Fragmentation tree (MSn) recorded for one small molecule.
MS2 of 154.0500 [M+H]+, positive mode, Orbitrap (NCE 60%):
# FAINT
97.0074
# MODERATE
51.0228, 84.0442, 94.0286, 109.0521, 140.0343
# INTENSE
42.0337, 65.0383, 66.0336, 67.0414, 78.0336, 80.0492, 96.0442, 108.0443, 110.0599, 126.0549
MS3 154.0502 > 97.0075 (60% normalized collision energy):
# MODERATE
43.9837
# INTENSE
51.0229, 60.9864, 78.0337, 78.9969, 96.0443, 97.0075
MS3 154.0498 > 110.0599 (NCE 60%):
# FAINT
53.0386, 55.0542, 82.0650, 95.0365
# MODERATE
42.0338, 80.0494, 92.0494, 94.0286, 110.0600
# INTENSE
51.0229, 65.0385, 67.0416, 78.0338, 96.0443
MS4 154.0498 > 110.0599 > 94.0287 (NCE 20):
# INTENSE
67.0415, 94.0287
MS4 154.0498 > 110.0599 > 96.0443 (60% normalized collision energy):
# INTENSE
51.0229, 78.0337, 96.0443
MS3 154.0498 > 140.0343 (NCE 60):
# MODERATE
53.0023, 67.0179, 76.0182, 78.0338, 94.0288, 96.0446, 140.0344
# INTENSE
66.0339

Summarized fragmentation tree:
C7H8NO3+ -(CO2)-> C6H8NO+ -(CH4)-> C5H4NO+
C7H8NO3+ -(CO2)-> C6H8NO+ -(CH2)-> C5H6NO+
C7H8NO3+ -(CH2)-> C6H6NO3+
What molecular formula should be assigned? C7H7NO3. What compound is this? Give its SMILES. Cn1ccc(C(=O)O)cc1=O.
